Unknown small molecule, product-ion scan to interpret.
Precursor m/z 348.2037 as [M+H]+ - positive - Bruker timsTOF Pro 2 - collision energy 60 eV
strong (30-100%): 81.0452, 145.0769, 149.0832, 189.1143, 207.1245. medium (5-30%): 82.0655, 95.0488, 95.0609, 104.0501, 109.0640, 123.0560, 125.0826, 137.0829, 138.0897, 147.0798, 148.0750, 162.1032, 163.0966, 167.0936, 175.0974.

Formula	C17H25N5O3
Groups	amide, alcohol, pyrrolidine, pyrimidine
Smiles	CNc1cc(N2CC(O)CC2CNC(=O)CC2=CCOCC2)ncn1
